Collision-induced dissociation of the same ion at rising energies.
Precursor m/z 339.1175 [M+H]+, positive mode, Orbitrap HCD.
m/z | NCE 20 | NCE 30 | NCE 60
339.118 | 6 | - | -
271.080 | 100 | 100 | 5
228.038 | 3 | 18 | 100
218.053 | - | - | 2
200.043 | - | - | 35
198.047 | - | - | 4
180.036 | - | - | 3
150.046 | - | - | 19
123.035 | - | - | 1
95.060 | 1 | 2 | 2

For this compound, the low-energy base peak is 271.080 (C11H10F3N4O+) and the high-energy base peak is 228.038 (C9H5F3N3O+).
fragments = 271.080 C11H10F3N4O+; 228.038 C9H5F3N3O+; 200.043 C8H5F3N3+
formula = C14H13F3N6O
smiles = Cn1nc(C(F)(F)F)c2cc(C(=O)NCCn3cccn3)cnc21
